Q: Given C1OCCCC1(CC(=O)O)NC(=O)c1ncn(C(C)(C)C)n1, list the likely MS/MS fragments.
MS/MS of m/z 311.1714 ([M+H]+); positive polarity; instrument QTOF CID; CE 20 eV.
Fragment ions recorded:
(113.0462,18.3) <C3H5N4O+>
(195.0885,6.0) <C8H11N4O2+>
(237.0989,67.7) <C10H13N4O3+>
(255.1090,100.0) <C10H15N4O4+>
(293.1617,8.5) <C14H21N4O3+>
(311.1718,28.0) <C14H23N4O4+>
CCS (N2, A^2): 175.4
